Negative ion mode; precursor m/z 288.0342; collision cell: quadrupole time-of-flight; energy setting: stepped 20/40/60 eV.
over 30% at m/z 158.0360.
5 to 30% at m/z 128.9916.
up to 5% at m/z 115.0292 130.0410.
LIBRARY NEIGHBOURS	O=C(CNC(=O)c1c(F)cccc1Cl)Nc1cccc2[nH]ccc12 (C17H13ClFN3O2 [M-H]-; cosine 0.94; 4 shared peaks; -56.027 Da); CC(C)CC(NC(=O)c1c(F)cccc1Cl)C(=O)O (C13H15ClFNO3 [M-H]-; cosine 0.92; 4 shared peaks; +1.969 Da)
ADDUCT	[M-H]-
CANDIDATE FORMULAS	C6H13ClFN5O3S (+1.1 ppm), C14H9ClFN3O (-1.2 ppm), C8H10F3NO7 (+1.9 ppm), C7H11F3N3O4P (-8.5 ppm), C6H10ClF2N5O4 (+8.8 ppm); 45 CHNOPSFCl formulas within 10 ppm
FORMULA	C14H9ClFN3O
PRECURSOR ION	C14H8ClFN3O-
FRAGMENTS	158.0360 C8H4N3O-, 128.9916 C6H3ClF-
SMILES	O=C(Nc1ccc2cn[nH]c2c1)c1c(F)cccc1Cl
